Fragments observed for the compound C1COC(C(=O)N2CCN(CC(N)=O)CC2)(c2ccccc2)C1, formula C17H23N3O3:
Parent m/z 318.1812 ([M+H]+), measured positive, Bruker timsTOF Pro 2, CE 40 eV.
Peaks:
30-100% | 105.034 147.081
5-30% | 77.039
0-5% | 99.092
Collision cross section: 176.7
